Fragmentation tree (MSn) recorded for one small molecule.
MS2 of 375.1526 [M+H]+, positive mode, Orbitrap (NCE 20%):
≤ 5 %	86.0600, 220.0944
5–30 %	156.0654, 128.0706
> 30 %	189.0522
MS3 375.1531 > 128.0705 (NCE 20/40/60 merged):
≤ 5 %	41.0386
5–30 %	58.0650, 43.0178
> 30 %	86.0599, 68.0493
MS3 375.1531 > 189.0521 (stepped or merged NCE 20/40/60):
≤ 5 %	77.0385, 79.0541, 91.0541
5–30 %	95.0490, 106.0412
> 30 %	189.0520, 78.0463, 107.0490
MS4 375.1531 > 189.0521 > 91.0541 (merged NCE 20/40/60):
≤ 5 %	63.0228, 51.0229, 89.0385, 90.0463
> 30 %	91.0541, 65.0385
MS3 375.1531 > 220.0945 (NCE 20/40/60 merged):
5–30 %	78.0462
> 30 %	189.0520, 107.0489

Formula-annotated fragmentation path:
C17H22F3N2O4+ -(C11H12F3NO2)-> C6H10NO2+
C17H22F3N2O4+ -(C8H14N2O3)-> C9H8F3O+ -(C2HF3O)-> C7H7+
C17H22F3N2O4+ -(C7H9NO3)-> C10H13F3NO+
FORMULA: C17H21F3N2O4
SMILES: CC(=O)N1CC(O)CC1C(=O)N(C)Cc1ccc(OCC(F)(F)F)cc1
